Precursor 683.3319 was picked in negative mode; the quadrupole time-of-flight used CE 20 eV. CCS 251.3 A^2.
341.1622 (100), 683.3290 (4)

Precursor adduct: [2M-H]-
Composition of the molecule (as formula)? C18H22N4O3
Fragment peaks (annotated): 341.1622 C18H21N4O3-
